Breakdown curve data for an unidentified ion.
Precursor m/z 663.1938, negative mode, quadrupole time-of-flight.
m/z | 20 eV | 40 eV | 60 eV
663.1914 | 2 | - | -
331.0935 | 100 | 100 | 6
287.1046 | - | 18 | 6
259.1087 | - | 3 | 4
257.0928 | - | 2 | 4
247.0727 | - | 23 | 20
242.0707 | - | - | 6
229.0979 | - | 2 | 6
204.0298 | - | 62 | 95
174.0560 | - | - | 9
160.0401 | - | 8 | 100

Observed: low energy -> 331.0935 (C16H15N2O6-) base peak; high energy -> 160.0401 (C9H6NO2-) base peak.
- Adduct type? [2M-H]-
- Main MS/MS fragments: 331.0935 C16H15N2O6-, 287.1046 C15H15N2O4-, 247.0727 C12H11N2O4-, 160.0401 C9H6NO2-
- Formula: C16H16N2O6
- Compound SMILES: CN1C(=O)c2ccc(C(=O)N3CCOC(CC(=O)O)C3)cc2C1=O
